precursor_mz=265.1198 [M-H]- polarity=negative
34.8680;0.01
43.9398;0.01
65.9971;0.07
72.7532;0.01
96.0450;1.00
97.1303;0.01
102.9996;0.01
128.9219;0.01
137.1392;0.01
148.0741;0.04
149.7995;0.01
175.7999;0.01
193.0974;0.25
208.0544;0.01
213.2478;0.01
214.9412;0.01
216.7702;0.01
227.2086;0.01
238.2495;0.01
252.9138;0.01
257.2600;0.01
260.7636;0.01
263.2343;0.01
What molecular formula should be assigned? C13H18N2O4
Fragmentation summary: 193.0974 C10H13N2O2-, 96.0450 C5H6NO-, 65.9971 C3NO-
Annotated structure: Cc1noc(C)c1C(=O)N(CCC(=O)O)CC1CC1
Identify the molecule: 3-[N-(cyclopropylmethyl)-1-(3,5-dimethyl-1,2-oxazol-4-yl)formamido]propanoic acid
Which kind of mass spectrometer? Bruker timsTOF Pro 2
CE: 40 eV
Collision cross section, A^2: 172.7
